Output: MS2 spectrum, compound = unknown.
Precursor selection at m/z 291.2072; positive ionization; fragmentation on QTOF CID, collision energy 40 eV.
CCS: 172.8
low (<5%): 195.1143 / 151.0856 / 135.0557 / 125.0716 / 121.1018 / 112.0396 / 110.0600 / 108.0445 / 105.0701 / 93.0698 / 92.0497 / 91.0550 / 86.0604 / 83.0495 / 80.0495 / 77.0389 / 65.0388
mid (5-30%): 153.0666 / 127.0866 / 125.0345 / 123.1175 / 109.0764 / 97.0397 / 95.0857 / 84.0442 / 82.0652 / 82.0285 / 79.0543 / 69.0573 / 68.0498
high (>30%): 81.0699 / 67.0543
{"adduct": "[M+H]+", "neutral_mass": "290.1994", "precursor_ion": "C17H27N2O2+", "fragments": "125.0345 C5H5N2O2+, 109.0764 C6H9N2+, 81.0699 C6H9+, 79.0543 C6H7+, 67.0543 C5H7+", "formula": "C17H26N2O2", "rdbe": "6", "groups": "amide, alcohol, nitrile, pyrrolidine", "smiles": "N#CCC1(O)CCN(C(=O)CC(C2CCC2)C2CCC2)C1"}
